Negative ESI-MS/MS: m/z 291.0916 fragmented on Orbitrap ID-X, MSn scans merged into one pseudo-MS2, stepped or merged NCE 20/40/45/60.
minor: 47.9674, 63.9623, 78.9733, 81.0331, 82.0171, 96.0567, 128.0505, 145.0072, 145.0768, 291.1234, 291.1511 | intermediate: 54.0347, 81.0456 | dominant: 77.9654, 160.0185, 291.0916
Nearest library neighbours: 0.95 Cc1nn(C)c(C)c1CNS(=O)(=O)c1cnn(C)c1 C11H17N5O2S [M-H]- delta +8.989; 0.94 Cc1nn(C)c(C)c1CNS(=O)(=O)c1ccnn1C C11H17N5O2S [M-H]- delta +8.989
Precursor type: [M-H]-
Neutral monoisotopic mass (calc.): 292.0994
Best-fit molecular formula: C13H16N4O2S
Top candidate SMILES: c1ccc2c(c1)C(N)C(NS(=O)(=O)c1ccnn1C)C2
